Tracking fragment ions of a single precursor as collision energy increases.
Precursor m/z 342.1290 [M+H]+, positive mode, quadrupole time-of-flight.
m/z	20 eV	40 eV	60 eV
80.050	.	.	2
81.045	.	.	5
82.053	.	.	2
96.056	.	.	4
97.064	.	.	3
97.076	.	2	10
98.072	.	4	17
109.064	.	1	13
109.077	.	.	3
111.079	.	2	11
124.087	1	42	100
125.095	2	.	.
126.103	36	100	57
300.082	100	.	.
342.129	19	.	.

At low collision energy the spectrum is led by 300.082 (C12H15FN3O3S+); at high energy, 124.087 (C6H10N3+) takes over.
For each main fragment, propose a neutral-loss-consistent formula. 300.082 C12H15FN3O3S+, 126.103 C6H12N3+, 124.087 C6H10N3+, 98.072 C4H8N3+, 97.076 C5H9N2+
Molecular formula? C15H20FN3O3S
What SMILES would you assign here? CCc1cc(NS(=O)(=O)c2cc(F)ccc2OC(C)C)n(C)n1
